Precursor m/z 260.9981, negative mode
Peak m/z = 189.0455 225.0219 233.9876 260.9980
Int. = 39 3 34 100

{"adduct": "[M-H]-", "formula": "C13H8Cl2N2", "precursor_ion": "C13H7Cl2N2-", "fragments": "233.9876 C12H6Cl2N-; 189.0455 C13H5N2-", "groups": "nitrile; benzene ring; aryl chloride", "smiles": "N#CC(=Cc1ccc[nH]1)c1ccc(Cl)c(Cl)c1", "name": "ANI-7", "instrument": "Orbitrap ID-X, MSn scans merged into one pseudo-MS2", "collision_energy": "merged NCE 20/40/45/60"}
